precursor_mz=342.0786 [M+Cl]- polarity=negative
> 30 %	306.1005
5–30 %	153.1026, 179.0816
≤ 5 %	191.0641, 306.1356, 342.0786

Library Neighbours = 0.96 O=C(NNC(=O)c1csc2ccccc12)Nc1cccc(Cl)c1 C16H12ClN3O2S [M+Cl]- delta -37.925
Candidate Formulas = C15H18ClN3O2 (+1.4 ppm), C9H19F2NO8 (+4.3 ppm), C14H23Cl2NO2 (-4.5 ppm); 20 CHNOPSFCl formulas within 5 ppm
Formula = C15H18ClN3O2
Fragments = 306.1005 C15H17ClN3O2-; 179.0816 C9H11N2O2-; 153.1026 C8H13N2O-
Neutral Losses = ClH (hydrogen chloride) to 306.1005
Smiles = O=C(NNC(=O)C1C2CCCCC21)Nc1ccc(Cl)cc1
Name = 2-(bicyclo[4.1.0]hept-7-ylcarbonyl)-N-(4-chlorophenyl)hydrazinecarboxamide
Instrument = Orbitrap ID-X
Collision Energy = 15% (normalized)
